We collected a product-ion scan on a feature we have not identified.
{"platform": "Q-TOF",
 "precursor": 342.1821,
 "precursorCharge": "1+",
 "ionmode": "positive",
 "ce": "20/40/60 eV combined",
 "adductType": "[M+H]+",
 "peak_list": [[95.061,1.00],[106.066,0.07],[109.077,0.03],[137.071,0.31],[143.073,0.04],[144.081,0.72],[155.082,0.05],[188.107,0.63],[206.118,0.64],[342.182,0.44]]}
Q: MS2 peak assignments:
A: 206.118 C12H16NO2+, 188.107 C12H14NO+, 144.081 C10H10N+, 137.071 C7H9N2O+, 95.061 C5H7N2+
Q: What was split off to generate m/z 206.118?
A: C7H8N2O
Q: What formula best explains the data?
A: C19H23N3O3
Q: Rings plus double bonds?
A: 10
Q: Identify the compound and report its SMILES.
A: Cn1cc(CCC(=O)N2CC(CCC(=O)O)Cc3ccccc32)cn1
